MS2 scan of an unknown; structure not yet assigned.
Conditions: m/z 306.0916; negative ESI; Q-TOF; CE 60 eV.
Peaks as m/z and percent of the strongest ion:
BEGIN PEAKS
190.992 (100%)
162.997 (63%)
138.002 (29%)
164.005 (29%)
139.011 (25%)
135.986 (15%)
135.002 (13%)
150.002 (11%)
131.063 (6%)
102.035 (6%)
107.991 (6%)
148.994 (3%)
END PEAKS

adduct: [M-H]-
neutral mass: 307.0991
precursor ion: C14H16N3O3S-
formula: C14H17N3O3S
smiles: s1c(NC(=O)N2CCC(O)CC2)nc2c(OC)cccc12
name: 4-hydroxy-N-(4-methoxy-1,3-benzothiazol-2-yl)piperidine-1-carboxamide
